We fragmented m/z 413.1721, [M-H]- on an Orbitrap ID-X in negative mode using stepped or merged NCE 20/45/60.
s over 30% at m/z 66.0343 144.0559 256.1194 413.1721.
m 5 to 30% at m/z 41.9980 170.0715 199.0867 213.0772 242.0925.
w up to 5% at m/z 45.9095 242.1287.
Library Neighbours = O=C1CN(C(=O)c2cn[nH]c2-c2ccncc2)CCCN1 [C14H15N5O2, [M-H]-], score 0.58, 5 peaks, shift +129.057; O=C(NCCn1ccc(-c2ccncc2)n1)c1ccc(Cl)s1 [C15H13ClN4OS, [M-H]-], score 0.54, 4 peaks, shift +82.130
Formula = C23H22N6O2
Fragments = 256.1194 C13H14N5O-; 199.0867 C12H11N2O-; 144.0559 C8H6N3-; 66.0343 C4H4N-; 41.9980 CNO-
Diagnostic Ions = 41.9980 = cyanate
Groups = amide, benzene ring, pyridine, indole, piperazine, pyrazole
Smiles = O=C(Cc1c[nH]c2ccccc12)N1CCN(C(=O)c2cc(-c3ccncc3)n[nH]2)CC1
Name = 2-(1H-INDOL-3-YL)-1-{4-[5-(PYRIDIN-4-YL)-1H-PYRAZOLE-3-CARBONYL]PIPERAZIN-1-YL}ETHAN-1-ONE
